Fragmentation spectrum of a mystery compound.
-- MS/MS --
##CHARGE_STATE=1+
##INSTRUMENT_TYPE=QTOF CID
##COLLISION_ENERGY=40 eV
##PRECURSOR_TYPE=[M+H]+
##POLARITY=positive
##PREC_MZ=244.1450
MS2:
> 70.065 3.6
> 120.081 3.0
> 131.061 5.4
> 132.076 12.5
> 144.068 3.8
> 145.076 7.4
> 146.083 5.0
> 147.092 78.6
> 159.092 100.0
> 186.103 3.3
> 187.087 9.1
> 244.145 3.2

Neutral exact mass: 243.1372. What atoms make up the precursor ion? C14H18N3O+. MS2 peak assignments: 187.087 C11H11N2O+; 159.092 C10H11N2+; 147.092 C9H11N2+; 145.076 C9H9N2+; 131.061 C8H7N2+. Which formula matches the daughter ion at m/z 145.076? C9H9N2+. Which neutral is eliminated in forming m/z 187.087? C3H7N. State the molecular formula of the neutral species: C14H17N3O. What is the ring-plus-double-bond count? 8. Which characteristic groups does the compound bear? amide, benzene ring, imidazole. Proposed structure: Cc1cc2ncn(CC(=O)NC3CC3)c2cc1C.
